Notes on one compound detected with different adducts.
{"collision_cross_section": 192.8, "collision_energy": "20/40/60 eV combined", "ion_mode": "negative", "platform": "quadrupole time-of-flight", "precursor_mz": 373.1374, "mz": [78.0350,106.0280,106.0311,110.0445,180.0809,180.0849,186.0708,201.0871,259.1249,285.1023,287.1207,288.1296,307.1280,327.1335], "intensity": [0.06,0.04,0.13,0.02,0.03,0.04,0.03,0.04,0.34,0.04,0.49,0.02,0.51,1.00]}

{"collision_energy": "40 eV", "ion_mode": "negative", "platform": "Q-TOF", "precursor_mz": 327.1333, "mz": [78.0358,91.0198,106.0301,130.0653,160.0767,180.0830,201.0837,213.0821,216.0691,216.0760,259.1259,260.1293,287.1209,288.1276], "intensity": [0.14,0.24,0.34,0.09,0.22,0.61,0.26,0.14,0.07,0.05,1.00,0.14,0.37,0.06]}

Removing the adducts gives 328.1392 from 373.1374 as [M+HCOO]-, 328.1406 from 327.1333 as [M-H]-.
{"formula": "C16H19F3N2O2", "fragments": "from the [M+HCOO]- precursor, 327.1335 C16H18F3N2O2-, 259.1249 C15H16FN2O-, 106.0280 C6H4NO-, 78.0350 C5H4N-", "name": "N-[(3,3-difluorocyclobutyl)methyl]-3-fluoro-4-(morpholin-4-yl)benzamide", "smiles": "O=C(NCC1CC(F)(F)C1)c1ccc(N2CCOCC2)c(F)c1"}
